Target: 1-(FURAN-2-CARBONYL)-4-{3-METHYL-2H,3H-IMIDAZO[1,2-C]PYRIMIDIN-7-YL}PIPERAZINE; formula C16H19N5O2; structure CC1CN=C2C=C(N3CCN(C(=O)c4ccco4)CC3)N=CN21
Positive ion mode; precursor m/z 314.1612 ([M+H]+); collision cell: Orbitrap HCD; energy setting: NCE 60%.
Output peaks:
70.065 (Intensität 0.19) | 95.012 (Intensität 0.80) | 133.076 (Intensität 0.03) | 138.055 (Intensität 0.02) | 149.094 (Intensität 0.03) | 150.102 (Intensität 0.03) | 151.097 (Intensität 0.02) | 152.081 (Intensität 0.11) | 163.086 (Intensität 0.03) | 164.070 (Intensität 1.00) | 177.113 (Intensität 0.17) | 314.161 (Intensität 0.15)
